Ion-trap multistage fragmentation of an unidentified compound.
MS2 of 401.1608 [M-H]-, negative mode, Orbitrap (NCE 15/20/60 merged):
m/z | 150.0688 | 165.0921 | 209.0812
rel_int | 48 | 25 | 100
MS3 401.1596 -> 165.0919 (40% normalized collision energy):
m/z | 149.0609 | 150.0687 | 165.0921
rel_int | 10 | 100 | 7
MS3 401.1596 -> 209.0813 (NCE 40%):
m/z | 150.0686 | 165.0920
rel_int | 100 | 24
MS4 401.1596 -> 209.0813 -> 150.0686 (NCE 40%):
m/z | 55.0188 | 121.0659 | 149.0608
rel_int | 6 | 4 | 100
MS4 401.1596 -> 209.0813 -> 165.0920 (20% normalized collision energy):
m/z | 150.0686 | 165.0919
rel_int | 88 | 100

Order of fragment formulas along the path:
C22H25O7- -(C12H12O5)-> C10H13O2-
C22H25O7- -(C11H12O3)-> C11H13O4- -(C2H3O2)-> C9H10O2-
C22H25O7- -(C11H12O3)-> C11H13O4- -(CO2)-> C10H13O2-
Q: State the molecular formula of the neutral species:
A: C22H26O7
Q: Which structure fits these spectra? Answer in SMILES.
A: COc1c(C)c(O)c(C)c(C)c1C(=O)Oc1c(C)c(C)c(C(=O)O)c(OC)c1C
